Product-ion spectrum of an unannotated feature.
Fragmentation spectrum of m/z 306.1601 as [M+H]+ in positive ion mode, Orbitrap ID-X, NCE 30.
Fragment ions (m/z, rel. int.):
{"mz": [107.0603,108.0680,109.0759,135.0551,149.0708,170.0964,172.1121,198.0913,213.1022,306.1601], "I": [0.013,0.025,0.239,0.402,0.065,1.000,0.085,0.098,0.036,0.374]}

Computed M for [M+H]+: 306.1601 - 1.0073 = 305.1528
Mass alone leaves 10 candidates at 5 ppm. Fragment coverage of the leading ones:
C19H19N3O 0.0 ppm, 100%
C11H21ClFN7 -0.9 ppm, 76%
C9H17F2N9O +1.3 ppm, 100%
C16H20FN3O2 -3.7 ppm, 100%
Coverage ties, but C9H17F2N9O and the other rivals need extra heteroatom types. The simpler C19H19N3O is right (0.0 ppm; RDBE 12).
Here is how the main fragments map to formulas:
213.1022 C13H13N2O+, loss of C6H7N
198.0913 C13H12NO+, loss of C6H8N2
172.1121 C12H14N+, loss of C7H6N2O
170.0964 C12H12N+, loss of C7H8N2O
149.0708 C8H9N2O+, loss of C11H11N
135.0551 C7H7N2O+, loss of C12H13N
109.0759 C6H9N2+, loss of C13H11NO
Identity: 2-[1-(4-METHYLPHENYL)-1H-PYRROL-2-YL]-N-[(PYRIDIN-4-YL)METHYL]ACETAMIDE, C19H19N3O, structure C(C(=O)NCc1ccncc1)c1cccn1-c1ccc(C)cc1.
